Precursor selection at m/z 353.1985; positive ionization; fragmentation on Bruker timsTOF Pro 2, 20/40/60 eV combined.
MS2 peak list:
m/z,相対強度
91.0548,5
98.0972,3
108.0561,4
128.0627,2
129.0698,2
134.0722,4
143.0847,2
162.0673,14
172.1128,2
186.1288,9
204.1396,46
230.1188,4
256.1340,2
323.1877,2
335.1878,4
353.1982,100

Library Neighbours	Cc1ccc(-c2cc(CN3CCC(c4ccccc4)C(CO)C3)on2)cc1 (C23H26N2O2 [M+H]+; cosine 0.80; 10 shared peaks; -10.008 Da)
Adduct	[M+H]+
Candidate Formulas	C20H24N4O2 (+3.7 ppm), C16H29FO7 (+4.2 ppm), C15H22F2N8 (-6.6 ppm); 38 CHNOPSFCl formulas within 10 ppm
Formula	C20H24N4O2
Neutral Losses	H2O (water) to 335.1878
Rdbe	11
Smiles	Cn1cc(-c2cc(CN3CCCC(CO)(c4ccccc4)C3)on2)cn1
Name	(1-{[3-(1-methyl-1H-pyrazol-4-yl)-1,2-oxazol-5-yl]methyl}-3-phenylpiperidin-3-yl)methanol
